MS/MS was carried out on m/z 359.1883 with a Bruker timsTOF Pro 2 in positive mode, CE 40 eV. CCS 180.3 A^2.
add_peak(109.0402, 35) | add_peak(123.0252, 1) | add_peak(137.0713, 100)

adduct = [M+H]+
neutral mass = 358.1805
candidate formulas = C19H23FN4O2 (+1.4 ppm), C16H27ClF4N2 (+3.2 ppm), C20H32Cl2O (-5.6 ppm), C14H29F2N2O4P (-6.4 ppm), C17H22F4N4 (+8.3 ppm); 62 CHNOPSFCl formulas within 10 ppm
formula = C19H23FN4O2
fragments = 137.0713 C7H9N2O+
name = 1-(1-ethyl-5-methyl-1H-pyrazole-4-carbonyl)-4-(4-fluorobenzoyl)-1,4-diazepane
smiles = CCn1ncc(C(=O)N2CCCN(C(=O)c3ccc(F)cc3)CC2)c1C
